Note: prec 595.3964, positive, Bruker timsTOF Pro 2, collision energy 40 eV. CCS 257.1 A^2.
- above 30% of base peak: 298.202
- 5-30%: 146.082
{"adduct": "[2M+H]+", "formula": "C16H27NO4", "fragments": "298.202 C16H28NO4+, 146.082 C6H12NO3+", "groups": "carboxylic acid, amide, alcohol, piperidine", "smiles": "O=C(CCCC1CCCCC1)N1CCC(O)(C(=O)O)CC1", "name": "1-(4-cyclohexylbutanoyl)-4-hydroxypiperidine-4-carboxylic acid"}
